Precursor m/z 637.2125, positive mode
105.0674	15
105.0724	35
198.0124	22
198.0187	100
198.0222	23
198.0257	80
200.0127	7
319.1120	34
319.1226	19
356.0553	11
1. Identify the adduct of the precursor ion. [2M+H]+
2. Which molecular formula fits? C16H18N2O3S
3. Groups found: amide, aniline nitrogen, sulfonamide, benzene ring
4. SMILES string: CS(=O)(=O)Nc1ccc(C(=O)NCCc2ccccc2)cc1
5. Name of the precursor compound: 4-methanesulfonamido-N-(2-phenylethyl)benzamide
6. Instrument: Bruker timsTOF Pro 2
7. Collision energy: 60 eV
